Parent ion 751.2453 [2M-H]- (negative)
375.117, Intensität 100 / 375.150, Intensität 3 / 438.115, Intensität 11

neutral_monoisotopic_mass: 376.1257. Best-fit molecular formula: C19H21FN2O3S. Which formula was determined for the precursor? C38H41F2N4O6S2-. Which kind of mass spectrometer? Bruker timsTOF Pro 2. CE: 20 eV. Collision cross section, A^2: 269.8.
